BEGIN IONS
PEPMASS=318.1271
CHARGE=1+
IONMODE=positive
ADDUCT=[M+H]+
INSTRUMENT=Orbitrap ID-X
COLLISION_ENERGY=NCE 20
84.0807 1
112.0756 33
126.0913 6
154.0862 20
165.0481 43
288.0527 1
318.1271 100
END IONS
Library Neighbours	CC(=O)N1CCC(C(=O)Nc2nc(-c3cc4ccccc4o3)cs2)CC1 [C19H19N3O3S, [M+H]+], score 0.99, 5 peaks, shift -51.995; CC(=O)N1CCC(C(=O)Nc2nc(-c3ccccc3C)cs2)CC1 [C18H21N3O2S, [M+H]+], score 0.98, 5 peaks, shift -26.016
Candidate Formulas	C16H19N3O2S (+0.1 ppm), C14H13F2N7 (-0.7 ppm), C11H20ClN7S (+2.8 ppm), C13H20FN3O3S (-3.5 ppm), C11H14F3N7O (-4.3 ppm); 24 CHNOPSFCl formulas within 5 ppm
Formula	C16H19N3O2S
Fragments	165.0481 C8H9N2S+; 154.0862 C8H12NO2+; 112.0756 C6H10NO+
Smiles	CC(=O)N1CCC(C(=O)Nc2nc3c(C)cccc3s2)CC1
